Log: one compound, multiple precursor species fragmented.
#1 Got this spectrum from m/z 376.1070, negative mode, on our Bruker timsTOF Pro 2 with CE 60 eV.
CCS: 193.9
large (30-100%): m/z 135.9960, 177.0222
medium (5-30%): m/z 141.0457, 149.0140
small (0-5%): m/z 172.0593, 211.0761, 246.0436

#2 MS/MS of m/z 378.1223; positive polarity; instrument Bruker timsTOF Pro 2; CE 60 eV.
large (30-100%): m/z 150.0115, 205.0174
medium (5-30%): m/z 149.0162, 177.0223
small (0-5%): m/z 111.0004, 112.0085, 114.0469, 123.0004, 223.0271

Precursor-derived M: 377.1143 from 376.1070 as [M-H]-; 377.1150 from 378.1223 as [M+H]+.
1. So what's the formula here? C18H20ClN3O4
2. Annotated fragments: from the [M-H]- precursor, 177.0222 C9H6ClN2-; 149.0140 C10HN2-; 141.0457 C9H5N2-
3. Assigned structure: O=C(O)CCN(C(=O)c1cc(-c2ccc(Cl)cc2)n[nH]1)C1CCOCC1
